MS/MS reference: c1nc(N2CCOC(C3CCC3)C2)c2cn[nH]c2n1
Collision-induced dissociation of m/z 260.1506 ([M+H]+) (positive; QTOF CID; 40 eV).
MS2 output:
Mass;Relative intensity [%];Ion
121.051;3;C5H5N4+
135.067;14;
147.068;3;C7H7N4+
148.065;5;
151.063;3;
159.067;3;C8H7N4+
161.046;3;C7H5N4O+
161.083;2;C8H9N4+
162.079;18;C7H8N5+
178.074;3;C7H8N5O+
232.120;100;C11H14N5O+
260.151;21;C13H18N5O+
CCS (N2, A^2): 162.1
